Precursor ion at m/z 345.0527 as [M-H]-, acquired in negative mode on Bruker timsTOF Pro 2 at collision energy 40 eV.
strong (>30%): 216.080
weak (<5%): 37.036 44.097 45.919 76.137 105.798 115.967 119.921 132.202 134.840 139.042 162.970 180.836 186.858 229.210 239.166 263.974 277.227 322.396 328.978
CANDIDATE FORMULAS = C11H21Cl2N2O4P (-4.7 ppm), C16H14N2O5S (-6.8 ppm), C11H17F3N2O3S2 (-9.5 ppm), C16H12ClFN4O2 (-9.6 ppm), C10H20Cl2N4O3S (-9.7 ppm); 123 CHNOPSFCl formulas within 10 ppm
FORMULA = C16H14N2O5S
SMILES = Cc1oc(CNC(=O)c2ccc3c(c2)NC(=O)CS3)cc1C(=O)O
NAME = 2-methyl-5-{[(3-oxo-3,4-dihydro-2H-1,4-benzothiazin-6-yl)formamido]methyl}furan-3-carboxylic acid
